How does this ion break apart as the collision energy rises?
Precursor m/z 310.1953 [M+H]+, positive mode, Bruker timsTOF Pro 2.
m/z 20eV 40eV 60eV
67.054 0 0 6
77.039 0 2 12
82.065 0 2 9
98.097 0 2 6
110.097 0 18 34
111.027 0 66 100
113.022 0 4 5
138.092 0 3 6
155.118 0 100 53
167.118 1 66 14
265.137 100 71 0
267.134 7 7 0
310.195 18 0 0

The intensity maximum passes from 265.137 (C14H21N2OS+) at low energy to 111.027 (C6H7S+) at high energy.
FRAGMENTS	265.137 C14H21N2OS+, 167.118 C9H15N2O+, 155.118 C8H15N2O+, 111.027 C6H7S+, 110.097 C7H12N+, 77.039 C6H5+
FORMULA	C16H27N3OS
SMILES	Cc1ccsc1CNC(=O)CN1CCC(CN(C)C)CC1
